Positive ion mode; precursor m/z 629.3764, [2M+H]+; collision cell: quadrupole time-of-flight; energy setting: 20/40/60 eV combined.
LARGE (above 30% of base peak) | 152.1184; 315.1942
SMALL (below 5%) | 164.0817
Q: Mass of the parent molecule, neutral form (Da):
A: 314.1855
Q: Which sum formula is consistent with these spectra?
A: C16H22N6O
Q: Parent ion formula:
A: C32H45N12O2+
Q: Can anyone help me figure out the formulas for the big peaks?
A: 315.1942 C16H23N6O+, 152.1184 C8H14N3+
Q: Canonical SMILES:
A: CC(C)(C)c1ccc(NC(=O)NC2CCc3[nH]ncc3C2)nn1
